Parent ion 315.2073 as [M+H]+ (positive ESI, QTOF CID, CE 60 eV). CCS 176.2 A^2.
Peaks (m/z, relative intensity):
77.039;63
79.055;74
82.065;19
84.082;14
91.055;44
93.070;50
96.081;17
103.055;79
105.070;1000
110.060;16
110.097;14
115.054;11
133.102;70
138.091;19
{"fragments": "105.070 C8H9+, 103.055 C8H7+, 79.055 C6H7+", "formula": "C19H26N2O2", "rdbe": "8", "groups": "amide, lactam, benzene ring", "smiles": "Cc1ccccc1C(C)(C)C(=O)NC1CCC(=O)NC12CCC2"}
